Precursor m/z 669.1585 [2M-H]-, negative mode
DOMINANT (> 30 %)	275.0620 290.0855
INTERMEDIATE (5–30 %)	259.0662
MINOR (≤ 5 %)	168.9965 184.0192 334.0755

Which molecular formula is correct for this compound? C16H17NO5S. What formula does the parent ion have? C32H33N2O10S2-. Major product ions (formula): 290.0855 C15H16NO3S-, 168.9965 C7H5O3S-. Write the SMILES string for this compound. COc1ccc(CC(=O)O)cc1S(=O)(=O)Nc1cccc(C)c1. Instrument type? Bruker timsTOF Pro 2. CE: 40 eV. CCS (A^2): 238.6.
